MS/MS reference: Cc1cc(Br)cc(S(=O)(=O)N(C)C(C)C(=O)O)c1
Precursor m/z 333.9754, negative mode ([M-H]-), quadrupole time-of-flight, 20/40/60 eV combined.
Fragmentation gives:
MZ I(rel)
78.919 527
168.967 36
232.928 1000
261.954 395
333.975 343
